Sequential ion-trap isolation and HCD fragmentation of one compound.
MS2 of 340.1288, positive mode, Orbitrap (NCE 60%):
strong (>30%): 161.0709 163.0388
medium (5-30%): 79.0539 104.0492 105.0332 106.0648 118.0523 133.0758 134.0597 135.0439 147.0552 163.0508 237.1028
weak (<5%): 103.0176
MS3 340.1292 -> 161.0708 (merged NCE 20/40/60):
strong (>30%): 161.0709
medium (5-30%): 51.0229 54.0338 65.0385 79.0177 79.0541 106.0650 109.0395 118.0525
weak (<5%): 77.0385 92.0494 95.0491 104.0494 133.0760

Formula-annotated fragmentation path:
C18H18N3O4+ -(C9H9NO3)-> C9H9N2O+
State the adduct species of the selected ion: [M+H]+
Determine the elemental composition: C18H17N3O4
Structure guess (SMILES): COC(=O)c1ccc(C(=O)NCc2ccc(-c3ccnn3C)o2)cc1
